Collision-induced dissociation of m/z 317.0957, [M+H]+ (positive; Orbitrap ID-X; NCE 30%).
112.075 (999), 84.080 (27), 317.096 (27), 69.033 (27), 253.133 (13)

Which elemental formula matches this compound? C16H16N2O3S
Which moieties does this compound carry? lactam; aniline nitrogen; sulfonamide; benzene ring
Structure, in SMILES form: c1ccc2cccc3c2c1S(=O)(=O)N3CCN1CCCC1=O
